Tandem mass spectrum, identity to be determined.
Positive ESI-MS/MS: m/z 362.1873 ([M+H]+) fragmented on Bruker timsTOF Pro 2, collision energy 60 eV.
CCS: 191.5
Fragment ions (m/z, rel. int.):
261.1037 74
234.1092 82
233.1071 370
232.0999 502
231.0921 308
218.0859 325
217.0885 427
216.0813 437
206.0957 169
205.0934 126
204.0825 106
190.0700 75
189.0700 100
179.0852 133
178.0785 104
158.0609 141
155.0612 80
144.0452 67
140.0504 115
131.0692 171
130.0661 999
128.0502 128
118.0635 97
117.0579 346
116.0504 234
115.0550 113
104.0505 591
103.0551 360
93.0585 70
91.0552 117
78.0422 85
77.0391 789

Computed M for [M+H]+: 362.1873 - 1.0073 = 361.1800
Searched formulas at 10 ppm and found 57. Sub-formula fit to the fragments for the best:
C19H24FN3O3 -0.4 ppm, 79%
C20H28NO3P -1.8 ppm, 85%
C22H23N3O2 +2.8 ppm, 95%
Scoring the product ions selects C22H23N3O2 (mass error +2.8 ppm, RDBE 13).
Annotated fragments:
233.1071 C16H13N2+, loss of C6H11NO2
232.0999 C16H12N2+, loss of C6H12NO2
231.0921 C16H11N2+, loss of C6H13NO2
218.0859 C15H10N2+, loss of C7H14NO2
217.0885 C16H11N+, loss of C6H13N2O2
216.0813 C16H10N+, loss of C6H14N2O2
77.0391 C6H5+, loss of C16H19N3O2; phenyl
Fragmentation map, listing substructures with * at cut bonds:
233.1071 *c1cn(-c2ccccc2)nc1-c1ccccc1C
232.0999 *c1cn(-c2ccccc2)nc1-c1ccccc1C
231.0921 *c1cn(-c2ccccc2)nc1-c1ccccc1C
218.0859 *c1ccccc1-c1nn(-c2ccccc2)cc1*
The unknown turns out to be N-{[1-(hydroxymethyl)cyclopropyl]methyl}-3-(2-methylphenyl)-1-phenyl-1H-pyrazole-4-carboxamide; its formula is C22H23N3O2 and its SMILES is Cc1ccccc1-c1nn(-c2ccccc2)cc1C(=O)NCC1(CO)CC1.
